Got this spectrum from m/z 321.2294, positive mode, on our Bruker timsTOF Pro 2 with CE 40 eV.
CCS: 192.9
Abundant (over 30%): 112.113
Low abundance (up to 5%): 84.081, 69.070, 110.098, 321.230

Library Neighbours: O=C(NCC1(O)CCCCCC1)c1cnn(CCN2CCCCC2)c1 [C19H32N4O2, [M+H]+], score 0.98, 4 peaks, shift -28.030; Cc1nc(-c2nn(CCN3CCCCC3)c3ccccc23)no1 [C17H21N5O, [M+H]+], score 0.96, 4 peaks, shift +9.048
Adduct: [M+H]+
Formula: C17H28N4O2
Diagnostic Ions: 84.081 = tetrahydropyridinium (piperidine type)
Name: N-(4-hydroxycyclohexyl)-1-[2-(piperidin-1-yl)ethyl]-1H-pyrazole-4-carboxamide
Smiles: O=C(NC1CCC(O)CC1)c1cnn(CCN2CCCCC2)c1
